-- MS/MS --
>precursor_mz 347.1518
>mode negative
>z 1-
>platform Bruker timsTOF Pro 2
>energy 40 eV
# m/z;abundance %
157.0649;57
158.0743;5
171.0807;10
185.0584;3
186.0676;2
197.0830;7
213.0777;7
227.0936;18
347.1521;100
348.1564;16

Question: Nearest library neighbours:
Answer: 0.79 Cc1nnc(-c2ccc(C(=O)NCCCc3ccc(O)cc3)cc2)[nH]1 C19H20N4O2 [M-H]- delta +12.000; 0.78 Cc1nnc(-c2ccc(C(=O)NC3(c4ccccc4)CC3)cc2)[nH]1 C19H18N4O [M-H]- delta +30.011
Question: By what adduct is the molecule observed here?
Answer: [M-H]-
Question: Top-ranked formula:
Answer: C20H20N4O2
Question: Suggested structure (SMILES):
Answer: C1(c2ccccc2)COCCN1C(=O)c1ccc(-c2nnc(C)[nH]2)cc1
